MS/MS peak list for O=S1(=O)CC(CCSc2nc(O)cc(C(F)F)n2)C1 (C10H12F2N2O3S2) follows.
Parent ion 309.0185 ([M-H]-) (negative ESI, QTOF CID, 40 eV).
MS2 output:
STRONG (over 30%): 176.995 | MEDIUM (5 to 30%): 145.023 | WEAK (up to 5%): 175.986	190.002	245.057
CCS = 162.8
